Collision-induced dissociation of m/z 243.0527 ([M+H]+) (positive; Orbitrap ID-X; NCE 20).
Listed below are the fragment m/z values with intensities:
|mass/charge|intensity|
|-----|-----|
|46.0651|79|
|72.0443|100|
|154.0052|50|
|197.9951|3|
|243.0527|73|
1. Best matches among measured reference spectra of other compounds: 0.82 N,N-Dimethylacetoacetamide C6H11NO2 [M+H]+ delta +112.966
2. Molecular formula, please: C10H11ClN2O3
3. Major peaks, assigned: 154.0052 C7H5ClNO+; 72.0443 C3H6NO+; 46.0651 C2H8N+
4. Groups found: carboxylic acid; urea; benzene ring; aryl chloride
5. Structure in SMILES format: CN(C)C(=O)Nc1ccc(C(=O)O)c(Cl)c1
6. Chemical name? 2-chloro-4-[(dimethylcarbamoyl)amino]benzoic acid
